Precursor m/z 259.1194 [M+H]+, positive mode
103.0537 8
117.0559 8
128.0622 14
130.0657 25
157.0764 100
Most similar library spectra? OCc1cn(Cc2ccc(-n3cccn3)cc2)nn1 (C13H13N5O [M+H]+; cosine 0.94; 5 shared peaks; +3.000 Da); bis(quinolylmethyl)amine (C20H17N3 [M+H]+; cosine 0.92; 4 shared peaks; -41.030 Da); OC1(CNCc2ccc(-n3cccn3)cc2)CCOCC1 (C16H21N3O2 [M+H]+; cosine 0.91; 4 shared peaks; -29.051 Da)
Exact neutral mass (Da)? 258.1117
Elemental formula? C13H14N4O2
Proposed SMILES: c1nn(CC(=O)NC(=O)NC)cc1-c1ccccc1
Compound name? 3-methyl-1-[2-(4-phenyl-1H-pyrazol-1-yl)acetyl]urea
Instrument: Bruker timsTOF Pro 2
Energy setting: 40 eV
CCS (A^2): 223.5
